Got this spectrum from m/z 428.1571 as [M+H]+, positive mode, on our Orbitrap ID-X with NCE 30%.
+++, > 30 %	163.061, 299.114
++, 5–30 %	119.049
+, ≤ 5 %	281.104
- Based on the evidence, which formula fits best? C20H21N5O6
- Fragment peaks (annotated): 281.104 C15H13N4O2+; 163.061 C7H7N4O+; 119.049 C8H7O+
- Groups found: carboxylic acid; amide; guanidine; benzene ring
- Structure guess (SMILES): NC1=NC(=O)C2C(CCc3ccc(C(=O)NC(CCC(=O)O)C(=O)O)cc3)=CN=C2N1
- Molecule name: Pemetrexed (disodium hemipenta
